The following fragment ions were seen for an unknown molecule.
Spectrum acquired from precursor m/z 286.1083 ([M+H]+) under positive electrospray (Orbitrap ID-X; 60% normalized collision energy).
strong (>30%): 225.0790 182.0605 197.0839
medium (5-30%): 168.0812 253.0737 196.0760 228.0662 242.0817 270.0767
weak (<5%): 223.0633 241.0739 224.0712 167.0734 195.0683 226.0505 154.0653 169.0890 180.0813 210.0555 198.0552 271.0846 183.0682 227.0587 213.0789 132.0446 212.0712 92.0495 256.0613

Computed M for [M+H]+: 286.1083 - 1.0073 = 285.1010
We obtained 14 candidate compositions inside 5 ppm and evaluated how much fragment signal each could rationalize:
C17H11N5 -1.5 ppm, 9%
C8H17ClFN5O3 +2.2 ppm, 71%
C7H17FN5O4P +2.8 ppm, 96%
C16H15NO4 +3.2 ppm, 100%
C14H17F2NOS +4.0 ppm, 17%
Fragment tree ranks C16H15NO4 first (+3.2 ppm, RDBE 10).
Key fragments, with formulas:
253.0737 C15H11NO3+, loss of CH5O
228.0662 C13H10NO3+, loss of C3H6O
225.0790 C14H11NO2+, loss of C2H5O2
197.0839 C13H11NO+, loss of C3H5O3
196.0760 C13H10NO+, loss of C3H6O3
Here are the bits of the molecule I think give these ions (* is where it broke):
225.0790 *c1cc2c(c(*)c1O)c(=O)c1ccccc1n2C
Pretty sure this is COc1cc2c(c(OC)c1O)c(=O)c1ccccc1n2C - formula checks out as C16H15NO4.
A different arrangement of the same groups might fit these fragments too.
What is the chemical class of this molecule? Quinolines and derivatives / Benzoquinolines
